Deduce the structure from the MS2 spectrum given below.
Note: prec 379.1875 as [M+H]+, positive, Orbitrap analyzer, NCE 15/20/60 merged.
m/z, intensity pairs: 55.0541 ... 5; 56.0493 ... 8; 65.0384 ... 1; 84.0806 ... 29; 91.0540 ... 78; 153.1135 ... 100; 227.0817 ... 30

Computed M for [M+H]+: 379.1875 - 1.0073 = 378.1802
42 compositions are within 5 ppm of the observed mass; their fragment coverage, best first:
C20H22N6O2 -0.5 ppm, 100%
C15H23ClN10 +1.7 ppm, 100%
C14H28Cl2N8 -3.1 ppm, 100%
In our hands C20H22N6O2 and C15H23ClN10 covered the product ions equally; we went with C20H22N6O2 (-0.5 ppm, RDBE 13).
The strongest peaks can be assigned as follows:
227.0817 C13H11N2O2+, loss of C7H12N4
153.1135 C7H13N4+, loss of C13H10N2O2
91.0540 C7H7+, loss of C13H16N6O2; benzyl/tropylium
84.0806 C5H10N+, loss of C15H13N5O2; tetrahydropyridinium (piperidine type)
56.0493 C3H6N+, loss of C17H17N5O2
55.0541 C4H7+, loss of C16H16N6O2
Portions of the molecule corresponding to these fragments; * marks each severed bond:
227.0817 *C(=O)Nc1cccn(Cc2ccccc2)c1=O
153.1135 *N1CCC(n2ccnn2)CC1
91.0540 *Cc1ccccc1
84.0806 *C1CCN(*)CC1
Best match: O=C(Nc1cccn(Cc2ccccc2)c1=O)N1CCC(n2ccnn2)CC1 [C20H22N6O2]
